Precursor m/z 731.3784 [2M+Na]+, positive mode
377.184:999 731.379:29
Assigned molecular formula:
C21H26N2O3
Formula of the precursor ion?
C42H52N4NaO6+
Major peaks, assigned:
377.184 C21H26N2NaO3+
MS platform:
Bruker timsTOF Pro 2
CE:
20/40/60 eV combined
CCS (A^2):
282.0
